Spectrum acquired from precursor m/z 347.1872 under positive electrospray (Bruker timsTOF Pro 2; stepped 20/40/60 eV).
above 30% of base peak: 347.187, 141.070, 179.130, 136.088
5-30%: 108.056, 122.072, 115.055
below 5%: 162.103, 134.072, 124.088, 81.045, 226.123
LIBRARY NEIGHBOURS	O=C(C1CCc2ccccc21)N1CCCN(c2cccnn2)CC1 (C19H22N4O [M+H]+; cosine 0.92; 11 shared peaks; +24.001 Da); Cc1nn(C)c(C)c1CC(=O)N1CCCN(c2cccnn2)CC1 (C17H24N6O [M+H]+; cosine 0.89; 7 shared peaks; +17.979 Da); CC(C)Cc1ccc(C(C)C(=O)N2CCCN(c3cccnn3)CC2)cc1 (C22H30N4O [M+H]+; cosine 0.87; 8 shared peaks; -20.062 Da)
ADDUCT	[M+H]+
NEUTRAL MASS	346.1794
CANDIDATE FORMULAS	C15H27ClF4N2 (+0.1 ppm), C21H22N4O (+1.6 ppm), C17H30O5S (-4.3 ppm), C16H28FN2O3P (-6.5 ppm); 45 CHNOPSFCl formulas within 10 ppm
FORMULA	C21H22N4O
SMILES	O=C(Cc1cccc2ccccc12)N1CCCN(c2cccnn2)CC1
